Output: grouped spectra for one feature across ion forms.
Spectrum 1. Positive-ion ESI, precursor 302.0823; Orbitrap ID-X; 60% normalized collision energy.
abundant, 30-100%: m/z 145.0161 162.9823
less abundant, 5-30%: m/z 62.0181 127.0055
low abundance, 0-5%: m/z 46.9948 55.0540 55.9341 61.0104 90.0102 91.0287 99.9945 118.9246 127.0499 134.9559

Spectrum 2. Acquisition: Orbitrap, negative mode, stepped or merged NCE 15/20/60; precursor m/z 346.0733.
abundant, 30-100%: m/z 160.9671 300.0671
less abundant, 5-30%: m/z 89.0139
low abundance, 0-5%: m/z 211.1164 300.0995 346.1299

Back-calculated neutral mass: 301.0750 from 302.0823 as [M+H]+; 301.0751 from 346.0733 as [M+HCOO]-.
Neutral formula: C13H17Cl2N3O. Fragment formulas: from the [M+HCOO]- precursor, 300.0671 C13H16Cl2N3O-; 89.0139 C5HN2-. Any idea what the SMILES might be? O=C(Nc1cc(Cl)nc(Cl)c1)NC1CCCCCC1.
